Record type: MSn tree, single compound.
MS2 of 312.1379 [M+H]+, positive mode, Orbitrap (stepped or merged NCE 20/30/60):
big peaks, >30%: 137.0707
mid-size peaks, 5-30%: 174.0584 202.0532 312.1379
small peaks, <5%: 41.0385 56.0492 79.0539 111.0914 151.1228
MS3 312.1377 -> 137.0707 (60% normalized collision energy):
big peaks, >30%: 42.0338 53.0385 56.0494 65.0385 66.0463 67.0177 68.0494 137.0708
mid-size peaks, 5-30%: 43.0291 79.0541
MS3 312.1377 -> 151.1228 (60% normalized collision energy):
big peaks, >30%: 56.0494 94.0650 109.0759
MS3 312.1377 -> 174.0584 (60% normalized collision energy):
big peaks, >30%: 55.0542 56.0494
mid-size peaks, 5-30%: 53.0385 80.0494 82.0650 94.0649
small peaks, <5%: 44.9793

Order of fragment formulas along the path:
C14H22N3O3S+ -(C7H13NO2S)-> C7H9N2O+
C14H22N3O3S+ -(C7H10N2O)-> C7H12NO2S+
Q: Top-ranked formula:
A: C14H21N3O3S
Q: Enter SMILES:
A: n1c(C)c(C(=O)N(CC=C)C2CCS(=O)(=O)C2)c(C)n1C
